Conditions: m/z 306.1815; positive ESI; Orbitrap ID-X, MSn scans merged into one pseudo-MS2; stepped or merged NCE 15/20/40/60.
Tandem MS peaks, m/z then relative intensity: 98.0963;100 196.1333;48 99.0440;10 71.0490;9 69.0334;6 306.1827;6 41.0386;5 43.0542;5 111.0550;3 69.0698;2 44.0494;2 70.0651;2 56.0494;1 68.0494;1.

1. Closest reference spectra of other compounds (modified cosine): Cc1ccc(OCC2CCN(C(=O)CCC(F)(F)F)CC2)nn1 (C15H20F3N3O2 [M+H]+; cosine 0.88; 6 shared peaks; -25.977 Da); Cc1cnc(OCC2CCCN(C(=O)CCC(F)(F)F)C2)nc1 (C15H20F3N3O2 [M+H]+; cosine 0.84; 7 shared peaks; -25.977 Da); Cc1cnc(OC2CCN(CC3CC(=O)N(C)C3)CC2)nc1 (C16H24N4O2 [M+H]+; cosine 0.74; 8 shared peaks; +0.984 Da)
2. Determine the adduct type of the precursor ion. [M+H]+
3. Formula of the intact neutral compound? C16H23N3O3
4. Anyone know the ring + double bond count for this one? 7
5. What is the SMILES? Cc1ccc(OCC2CCN(C(=O)C3CCOC3)CC2)nn1
